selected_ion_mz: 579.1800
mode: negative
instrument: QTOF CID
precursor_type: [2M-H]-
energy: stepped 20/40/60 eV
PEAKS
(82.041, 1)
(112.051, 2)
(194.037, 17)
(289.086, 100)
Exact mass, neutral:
290.0934
Neutral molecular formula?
C14H15ClN4O
Enter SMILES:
Cc1nc(CNC(=O)C2CC2c2ccc(Cl)cc2)n[nH]1
